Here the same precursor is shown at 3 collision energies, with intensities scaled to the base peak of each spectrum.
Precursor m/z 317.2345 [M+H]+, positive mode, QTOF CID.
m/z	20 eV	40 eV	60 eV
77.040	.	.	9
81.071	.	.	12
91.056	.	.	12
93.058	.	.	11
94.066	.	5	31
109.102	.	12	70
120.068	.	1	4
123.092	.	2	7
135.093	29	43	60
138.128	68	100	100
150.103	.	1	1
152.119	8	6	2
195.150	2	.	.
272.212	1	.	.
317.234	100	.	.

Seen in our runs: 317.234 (C18H29N4O+) tops the low-energy scan, 138.128 (C9H16N+) tops the high-energy scan.
Fragments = 138.128 C9H16N+, 135.093 C8H11N2+, 109.102 C8H13+, 94.066 C6H8N+, 93.058 C6H7N+, 91.056 C7H7+, 81.071 C6H9+
Formula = C18H28N4O
Smiles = C1CCC2C(C1)CCNC2C(=O)NCc1cc(C2CC2)nn1C
